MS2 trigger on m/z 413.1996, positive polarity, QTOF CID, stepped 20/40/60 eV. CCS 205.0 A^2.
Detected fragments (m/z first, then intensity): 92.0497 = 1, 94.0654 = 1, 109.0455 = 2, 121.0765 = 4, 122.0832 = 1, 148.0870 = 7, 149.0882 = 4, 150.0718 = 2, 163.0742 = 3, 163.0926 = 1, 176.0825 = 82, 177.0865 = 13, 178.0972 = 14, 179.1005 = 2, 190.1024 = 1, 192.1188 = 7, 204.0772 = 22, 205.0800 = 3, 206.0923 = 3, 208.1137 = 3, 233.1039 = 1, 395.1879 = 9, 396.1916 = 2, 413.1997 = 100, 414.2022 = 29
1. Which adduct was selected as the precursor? [M+H]+
2. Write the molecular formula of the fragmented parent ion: C22H26FN4O3+
3. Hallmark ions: 109.0455 = fluorobenzyl
4. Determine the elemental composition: C22H25FN4O3
5. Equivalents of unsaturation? 12
6. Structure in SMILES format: Cc1nc2cc(=O)[nH]n2c(C)c1CC(=O)N1CCC(O)(Cc2ccc(F)cc2)CC1
